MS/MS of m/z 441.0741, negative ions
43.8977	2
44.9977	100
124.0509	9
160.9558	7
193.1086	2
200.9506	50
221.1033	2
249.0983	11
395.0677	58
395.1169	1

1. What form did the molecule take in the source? [M+HCOO]-
2. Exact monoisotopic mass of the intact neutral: 396.0756
3. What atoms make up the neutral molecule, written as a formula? C17H18Cl2N4O3
4. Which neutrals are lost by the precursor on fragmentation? CH2O2 (formic acid from the adduct) to 395.0677
5. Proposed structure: CC(=O)Nc1cnn(C2CCN(C(=O)COc3ccc(Cl)cc3Cl)C2)c1
6. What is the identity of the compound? N-(1-{1-[2-(2,4-dichlorophenoxy)acetyl]pyrrolidin-3-yl}-1H-pyrazol-4-yl)acetamide
7. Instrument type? Orbitrap ID-X
8. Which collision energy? NCE 20
